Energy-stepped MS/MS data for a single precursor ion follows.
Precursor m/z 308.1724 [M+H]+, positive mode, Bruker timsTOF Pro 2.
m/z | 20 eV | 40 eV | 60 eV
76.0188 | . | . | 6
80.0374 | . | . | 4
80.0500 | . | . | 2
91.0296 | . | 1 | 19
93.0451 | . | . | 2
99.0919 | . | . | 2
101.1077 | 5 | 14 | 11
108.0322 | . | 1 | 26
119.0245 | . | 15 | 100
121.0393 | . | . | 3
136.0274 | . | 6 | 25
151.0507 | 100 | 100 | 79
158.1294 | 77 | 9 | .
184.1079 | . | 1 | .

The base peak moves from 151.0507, C7H7N2O2+, at the lowest energy to 119.0245, C6H3N2O+, at the highest.
Identify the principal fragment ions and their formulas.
158.1294 C7H16N3O+, 151.0507 C7H7N2O2+, 119.0245 C6H3N2O+, 101.1077 C5H13N2+, 91.0296 C5H3N2+
Formula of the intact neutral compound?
C14H21N5O3
Annotated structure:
N1(C)CCN(C(=O)CNC(=O)Nc2ccnc(OC)c2)CC1
